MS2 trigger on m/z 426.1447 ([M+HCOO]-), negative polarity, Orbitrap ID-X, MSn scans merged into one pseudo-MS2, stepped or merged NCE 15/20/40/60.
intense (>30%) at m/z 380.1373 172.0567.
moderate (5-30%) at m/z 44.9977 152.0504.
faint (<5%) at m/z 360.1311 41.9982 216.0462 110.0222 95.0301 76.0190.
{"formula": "C19H19F4N3O", "fragments": "380.1373 C19H18F4N3O-; 172.0567 C11H7FN-; 152.0504 C11H6N-", "diagnostic_ions": "41.9982 = cyanate", "smiles": "O=C(NC1CCN(CC(F)(F)F)CC1)c1ccc(-c2cccc(F)c2)nc1"}
